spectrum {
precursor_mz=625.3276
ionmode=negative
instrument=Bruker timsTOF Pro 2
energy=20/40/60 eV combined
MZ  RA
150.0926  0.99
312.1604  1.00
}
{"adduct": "[2M-H]-", "formula": "C19H23NO3", "fragments": "312.1604 C19H22NO3-; 150.0926 C9H12NO-", "smiles": "C1=CC2CCC1CC2C(=O)NCC(C)(C(=O)O)c1ccccc1"}
